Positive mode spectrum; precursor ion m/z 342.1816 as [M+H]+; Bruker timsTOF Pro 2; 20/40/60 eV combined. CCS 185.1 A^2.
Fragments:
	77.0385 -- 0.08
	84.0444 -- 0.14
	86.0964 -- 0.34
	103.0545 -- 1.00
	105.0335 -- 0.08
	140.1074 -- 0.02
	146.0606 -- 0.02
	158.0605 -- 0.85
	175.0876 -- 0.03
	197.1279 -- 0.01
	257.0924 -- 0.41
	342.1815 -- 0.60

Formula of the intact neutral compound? C19H23N3O3
Any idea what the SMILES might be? CC(C)CN1CC(C(=O)NCc2ncc(-c3ccccc3)o2)CC1=O
Identify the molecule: 1-(2-methylpropyl)-5-oxo-N-[(5-phenyl-1,3-oxazol-2-yl)methyl]pyrrolidine-3-carboxamide
